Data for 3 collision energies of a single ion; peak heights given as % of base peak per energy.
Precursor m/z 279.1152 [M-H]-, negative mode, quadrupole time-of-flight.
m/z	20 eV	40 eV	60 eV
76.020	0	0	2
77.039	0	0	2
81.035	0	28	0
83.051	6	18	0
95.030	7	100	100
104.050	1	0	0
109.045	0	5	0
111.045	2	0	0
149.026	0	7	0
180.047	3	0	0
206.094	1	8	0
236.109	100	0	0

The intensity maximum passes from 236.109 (C13H15FNO2-) at low energy to 95.030 (C6H4F-) at high energy.
fragments: 236.109 C13H15FNO2-, 95.030 C6H4F-, 83.051 C5H7O-, 81.035 C5H5O-
formula: C14H17FN2O3
name: 2-(4-fluorophenyl)-2-[(oxan-2-yl)formamido]acetamide
smiles: C1CCCOC1C(=O)NC(C(N)=O)c1ccc(F)cc1
